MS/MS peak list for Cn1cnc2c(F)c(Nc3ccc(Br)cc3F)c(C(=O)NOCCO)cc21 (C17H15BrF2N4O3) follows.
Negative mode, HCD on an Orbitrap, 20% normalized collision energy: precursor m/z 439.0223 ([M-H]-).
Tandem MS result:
59.014:3[C2H3O2-] 61.029:3[C2H5O2-] 78.919:94[Br-] 208.052:6[C9H7FN3O2-] 310.994:3 328.984:9[C14H7BrFN4-] 336.972:5[C15H6BrN4O-] 354.981:7 355.971:10 356.978:61[C15H7BrFN4O-] 357.986:37 358.994:24[C15H9BrFN4O-] 361.961:7 374.989:7[C15H9BrFN4O2-] 376.984:100[C15H8BrF2N4O-] 439.021:72[C17H14BrF2N4O3-]
